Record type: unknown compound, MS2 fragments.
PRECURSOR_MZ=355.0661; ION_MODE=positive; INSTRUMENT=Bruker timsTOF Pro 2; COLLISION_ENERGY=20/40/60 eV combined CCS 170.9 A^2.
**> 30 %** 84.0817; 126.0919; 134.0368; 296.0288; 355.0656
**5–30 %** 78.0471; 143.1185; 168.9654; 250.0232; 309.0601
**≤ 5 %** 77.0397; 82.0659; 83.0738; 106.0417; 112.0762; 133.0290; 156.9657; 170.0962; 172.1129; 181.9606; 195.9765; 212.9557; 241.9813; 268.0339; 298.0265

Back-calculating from [M+H]+, 355.0661 - 1.0073 yields a neutral mass of 354.0588 Da.
Allowing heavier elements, C15H19BrN2O3 fits at +2.6 ppm (RDBE 7).
Peak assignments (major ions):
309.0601 C14H18BrN2O+, loss of formic acid (or H2O + CO) (CH2O2)
296.0288 C13H15BrNO2+, loss of C2H5NO
250.0232 C12H13BrN+, loss of C3H7NO3
143.1185 C7H15N2O+, loss of C8H5BrO2
134.0368 C8H6O2+, loss of C7H14BrN2O
126.0919 C7H12NO+, loss of C8H8BrNO2
84.0817 C5H10N+, loss of C10H10BrNO3; tetrahydropyridinium (piperidine type)
Bond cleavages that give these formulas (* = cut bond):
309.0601 *C(c1ccccc1Br)N1CCCC(NC(C)=O)C1
296.0288 *C1CCCN(C(C(=O)O)c2ccccc2Br)C1
250.0232 *C1CCCN(C(*)c2ccccc2Br)C1
143.1185 *N1CCCC(NC(C)=O)C1
Final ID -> CC(=O)NC1CCCN(C(C(=O)O)c2ccccc2Br)C1 | C15H19BrN2O3
